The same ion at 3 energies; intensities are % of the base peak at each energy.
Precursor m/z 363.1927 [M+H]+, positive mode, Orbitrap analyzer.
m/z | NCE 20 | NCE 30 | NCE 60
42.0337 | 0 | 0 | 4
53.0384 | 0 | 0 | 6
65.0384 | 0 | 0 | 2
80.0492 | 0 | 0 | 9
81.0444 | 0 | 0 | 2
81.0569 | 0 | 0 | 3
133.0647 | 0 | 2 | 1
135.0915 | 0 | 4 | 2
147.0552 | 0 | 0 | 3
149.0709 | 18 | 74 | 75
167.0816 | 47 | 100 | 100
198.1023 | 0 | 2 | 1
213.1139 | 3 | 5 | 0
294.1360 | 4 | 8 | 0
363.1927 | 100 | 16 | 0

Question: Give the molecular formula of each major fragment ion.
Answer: 149.0709 C8H9N2O+
Question: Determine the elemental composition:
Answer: C20H22N6O
Question: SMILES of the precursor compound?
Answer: Cn1nc(C(=O)Nc2nc3ccccc3nc2N2CCCC2)cc1C1CC1
